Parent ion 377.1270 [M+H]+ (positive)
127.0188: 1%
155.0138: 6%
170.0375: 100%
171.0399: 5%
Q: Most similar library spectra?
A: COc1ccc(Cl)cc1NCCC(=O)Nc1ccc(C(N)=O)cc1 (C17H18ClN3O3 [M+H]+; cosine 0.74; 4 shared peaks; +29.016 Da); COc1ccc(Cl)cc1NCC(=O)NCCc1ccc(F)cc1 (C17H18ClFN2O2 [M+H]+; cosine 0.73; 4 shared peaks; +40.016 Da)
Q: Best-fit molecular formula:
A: C19H21ClN2O4
Q: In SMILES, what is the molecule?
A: c1(Cl)cc(CNC2COc3ccccc3C2)cc(OC)c1OCC(N)=O
Q: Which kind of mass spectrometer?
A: Bruker timsTOF Pro 2
Q: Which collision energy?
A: 40 eV
Q: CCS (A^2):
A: 192.3
